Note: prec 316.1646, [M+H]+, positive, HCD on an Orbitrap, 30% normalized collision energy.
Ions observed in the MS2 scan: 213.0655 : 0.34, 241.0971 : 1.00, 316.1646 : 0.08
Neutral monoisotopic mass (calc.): 315.1583. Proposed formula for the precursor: C17H22N3O3+. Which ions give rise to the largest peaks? 241.0971 C14H13N2O2+, 213.0655 C12H9N2O2+. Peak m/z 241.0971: C14H13N2O2+. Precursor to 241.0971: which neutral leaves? C3H9NO. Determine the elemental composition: C17H21N3O3. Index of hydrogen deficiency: 9. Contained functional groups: amide, alcohol, aniline nitrogen, benzene ring, pyridine. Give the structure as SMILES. CCOc1ccc(Nc2ncccc2C(=O)NCC(C)O)cc1.
